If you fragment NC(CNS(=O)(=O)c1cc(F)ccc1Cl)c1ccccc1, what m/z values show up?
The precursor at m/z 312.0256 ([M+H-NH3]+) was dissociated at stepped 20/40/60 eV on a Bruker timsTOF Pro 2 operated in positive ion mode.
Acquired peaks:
Large (>30%): 91.0546; 118.0657; 128.9909. Medium (5-30%): 108.9846; 117.0577; 156.9971.
